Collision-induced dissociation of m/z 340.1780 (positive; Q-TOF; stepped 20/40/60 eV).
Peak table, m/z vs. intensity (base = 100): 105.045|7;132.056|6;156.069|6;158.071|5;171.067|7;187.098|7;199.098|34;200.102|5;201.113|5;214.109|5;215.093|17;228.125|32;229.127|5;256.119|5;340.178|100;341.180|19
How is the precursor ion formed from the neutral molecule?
[M+H]+
Elemental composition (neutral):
C18H21N5O2
Give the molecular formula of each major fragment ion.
228.125 C12H14N5+, 156.069 C10H8N2+, 105.045 C6H5N2+
2D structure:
Cc1cc(C)n(-c2ccc(-c3noc(CC4(O)CCCC4)n3)cn2)n1
